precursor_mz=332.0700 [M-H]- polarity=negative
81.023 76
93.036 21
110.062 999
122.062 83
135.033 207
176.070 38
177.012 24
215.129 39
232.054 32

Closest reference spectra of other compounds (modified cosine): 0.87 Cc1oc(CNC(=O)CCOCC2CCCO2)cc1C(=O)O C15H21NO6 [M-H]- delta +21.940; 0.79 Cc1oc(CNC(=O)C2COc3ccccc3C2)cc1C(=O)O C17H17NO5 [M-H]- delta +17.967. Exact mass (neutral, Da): 333.0768. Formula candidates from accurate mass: C17H16ClNO4 (+1.5 ppm), C11H25ClNO2PS2 (+6.0 ppm), C13H20NO5PS (-8.1 ppm), C15H15ClF3NO2 (+8.8 ppm); 78 CHNOPSFCl formulas within 10 ppm. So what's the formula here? C17H16ClNO4. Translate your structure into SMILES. Cc1oc(CNC(=O)C2CC2c2cccc(Cl)c2)cc1C(=O)O. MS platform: Bruker timsTOF Pro 2. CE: 40 eV. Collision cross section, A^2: 184.6.
